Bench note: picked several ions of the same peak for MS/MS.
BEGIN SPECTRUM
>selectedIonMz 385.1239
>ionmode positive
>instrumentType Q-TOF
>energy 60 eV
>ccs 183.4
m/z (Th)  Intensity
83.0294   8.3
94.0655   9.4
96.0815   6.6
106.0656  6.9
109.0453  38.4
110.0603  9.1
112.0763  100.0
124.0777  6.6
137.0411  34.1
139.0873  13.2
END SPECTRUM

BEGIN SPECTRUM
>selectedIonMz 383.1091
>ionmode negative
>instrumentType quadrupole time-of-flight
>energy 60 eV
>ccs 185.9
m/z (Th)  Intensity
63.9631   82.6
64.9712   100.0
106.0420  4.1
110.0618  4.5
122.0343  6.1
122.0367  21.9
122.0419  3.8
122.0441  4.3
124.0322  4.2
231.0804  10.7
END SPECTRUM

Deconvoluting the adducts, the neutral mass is 384.1166 from 385.1239 as [M+H]+; 384.1164 from 383.1091 as [M-H]-.
Best-fit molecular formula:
C17H21FN2O5S
List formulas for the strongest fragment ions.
from the [M-H]- precursor, 231.0804 C9H15N2O3S-; 106.0420 C7H6O-; 64.9712 HO2S-; 63.9631 O2S-
Structural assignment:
Cc1cc(C(=O)O)c(F)c(S(=O)(=O)N2CCC3(CCN(C)C3=O)CC2)c1
